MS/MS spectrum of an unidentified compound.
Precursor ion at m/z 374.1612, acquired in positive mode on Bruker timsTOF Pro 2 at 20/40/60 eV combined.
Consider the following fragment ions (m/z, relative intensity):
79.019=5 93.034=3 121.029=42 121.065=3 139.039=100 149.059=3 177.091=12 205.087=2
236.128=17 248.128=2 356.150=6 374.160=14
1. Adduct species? [M+H]+
2. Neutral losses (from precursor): H2O (water) to 356.150
3. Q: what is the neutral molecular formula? C20H23NO6
4. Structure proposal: CCOc1ccc2c(c1)CC(C(=O)N(C)Cc1cc(C(=O)O)c(C)o1)CO2
5. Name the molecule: 5-{[1-(6-ethoxy-3,4-dihydro-2H-1-benzopyran-3-yl)-N-methylformamido]methyl}-2-methylfuran-3-carboxylic acid
